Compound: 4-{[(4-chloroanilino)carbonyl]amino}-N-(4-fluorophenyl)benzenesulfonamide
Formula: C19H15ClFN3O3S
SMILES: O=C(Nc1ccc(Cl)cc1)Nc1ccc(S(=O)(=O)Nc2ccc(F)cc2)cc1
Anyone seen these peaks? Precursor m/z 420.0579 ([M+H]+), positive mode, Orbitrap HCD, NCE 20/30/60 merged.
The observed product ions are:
+++, >30%: 309.0088 [C13H10ClN2O3S+], 420.0566 [C19H16ClFN3O3S+], 93.0570 [C6H7N+], 245.0489, 110.0398 [C6H5FN+], 128.0257
